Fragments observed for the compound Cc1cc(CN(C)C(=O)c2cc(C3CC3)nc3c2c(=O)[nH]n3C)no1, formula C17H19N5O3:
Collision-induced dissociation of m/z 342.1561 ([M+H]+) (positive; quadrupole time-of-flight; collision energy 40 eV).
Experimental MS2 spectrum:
major [> 30 %]:
188.082 [C10H10N3O+], 216.077 [C11H10N3O2+]
moderate [5–30 %]:
133.077, 144.050, 146.061, 160.088 [C9H10N3+], 173.060
minor [≤ 5 %]:
143.061
Ion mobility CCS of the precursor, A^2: 180.2
